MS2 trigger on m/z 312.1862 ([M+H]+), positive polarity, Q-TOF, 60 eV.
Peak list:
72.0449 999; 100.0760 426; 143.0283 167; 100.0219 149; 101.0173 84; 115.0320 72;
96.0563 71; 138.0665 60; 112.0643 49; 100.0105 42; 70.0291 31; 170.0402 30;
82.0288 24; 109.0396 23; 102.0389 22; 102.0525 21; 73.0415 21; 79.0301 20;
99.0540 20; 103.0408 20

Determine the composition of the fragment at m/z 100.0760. C5H10NO+
Product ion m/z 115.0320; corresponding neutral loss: C10H19N3O
Which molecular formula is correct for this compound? C14H25N5OS
In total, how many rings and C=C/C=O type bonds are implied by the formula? 5
Propose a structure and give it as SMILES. CCN(CC)C(=O)N1CCN(c2nc(C(C)C)ns2)CC1
Proposed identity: N,N-diethyl-4-[3-(propan-2-yl)-1,2,4-thiadiazol-5-yl]piperazine-1-carboxamide
